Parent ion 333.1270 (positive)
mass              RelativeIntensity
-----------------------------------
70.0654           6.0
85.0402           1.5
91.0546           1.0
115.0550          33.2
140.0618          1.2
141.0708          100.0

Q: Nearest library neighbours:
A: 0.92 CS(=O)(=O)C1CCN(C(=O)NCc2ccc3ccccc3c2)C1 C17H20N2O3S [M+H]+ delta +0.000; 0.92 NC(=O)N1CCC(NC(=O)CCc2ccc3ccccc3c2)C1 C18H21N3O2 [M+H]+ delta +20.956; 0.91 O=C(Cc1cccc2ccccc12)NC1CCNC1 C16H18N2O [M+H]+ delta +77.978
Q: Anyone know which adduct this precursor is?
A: [M+H]+
Q: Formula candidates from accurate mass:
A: C17H20N2O3S (+0.8 ppm), C11H23Cl2FN4O2 (+4.6 ppm), C22H17FO2 (-4.6 ppm), C10H17FN8O2S (+5.4 ppm), C12H26FO5PS (-7.6 ppm); 71 CHNOPSFCl formulas within 10 ppm
Q: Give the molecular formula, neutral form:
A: C17H20N2O3S
Q: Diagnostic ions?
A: 70.0654 = pyrrolinium (proline/pyrrolidine immonium)
Q: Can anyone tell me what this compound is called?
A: N-{1-[2-(naphthalen-1-yl)acetyl]pyrrolidin-3-yl}methanesulfonamide
Q: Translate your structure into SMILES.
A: CS(=O)(=O)NC1CCN(C(=O)Cc2cccc3ccccc23)C1
Q: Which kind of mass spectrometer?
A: Bruker timsTOF Pro 2
Q: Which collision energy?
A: 60 eV
Q: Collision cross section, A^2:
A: 174.9
